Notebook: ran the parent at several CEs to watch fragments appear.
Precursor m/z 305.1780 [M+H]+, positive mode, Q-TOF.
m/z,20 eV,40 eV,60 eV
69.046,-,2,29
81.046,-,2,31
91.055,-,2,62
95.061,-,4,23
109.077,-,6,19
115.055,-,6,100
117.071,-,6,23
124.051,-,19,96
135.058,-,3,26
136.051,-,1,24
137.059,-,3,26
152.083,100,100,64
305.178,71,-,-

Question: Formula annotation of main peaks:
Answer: 152.083 C7H10N3O+; 137.059 C6H7N3O+; 136.051 C6H6N3O+; 124.051 C5H6N3O+; 91.055 C7H7+; 69.046 C3H5N2+
Question: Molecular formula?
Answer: C16H21FN4O
Question: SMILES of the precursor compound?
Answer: CCc1nn(C)cc1NC(=O)NC(C)c1ccc(C)c(F)c1
